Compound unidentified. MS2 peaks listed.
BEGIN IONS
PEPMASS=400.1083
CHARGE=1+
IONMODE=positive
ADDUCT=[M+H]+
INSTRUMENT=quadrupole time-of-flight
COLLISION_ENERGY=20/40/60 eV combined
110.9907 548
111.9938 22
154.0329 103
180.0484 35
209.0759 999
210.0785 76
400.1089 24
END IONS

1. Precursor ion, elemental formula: C18H18N5O4S+
2. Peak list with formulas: 209.0759 C10H13N2OS+; 180.0484 C9H10NOS+; 154.0329 C7H8NOS+; 110.9907 C5H3OS+
3. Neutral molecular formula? C18H17N5O4S
4. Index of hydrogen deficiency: 13
5. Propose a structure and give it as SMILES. O=C(c1cccs1)N1CCN(Cc2nnc(-c3ccc([N+](=O)[O-])cc3)o2)CC1
